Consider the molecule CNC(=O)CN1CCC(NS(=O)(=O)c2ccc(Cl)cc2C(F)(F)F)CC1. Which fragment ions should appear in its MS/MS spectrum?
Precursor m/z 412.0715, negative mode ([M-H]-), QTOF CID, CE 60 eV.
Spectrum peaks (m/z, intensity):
0-5%:
194.0883; 125.0165; 68.9975
5-30%:
194.9812; 188.0299; 170.1290; 139.0880; 87.0572; 77.9654; 63.9624
30-100%:
193.9992; 178.9882
CCS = 189.1
